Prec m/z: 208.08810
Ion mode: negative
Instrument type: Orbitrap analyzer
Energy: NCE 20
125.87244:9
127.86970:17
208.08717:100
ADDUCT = [M-H]-
NEUTRAL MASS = 209.0953
FORMULA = C13H11N3
PRECURSOR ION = C13H10N3-
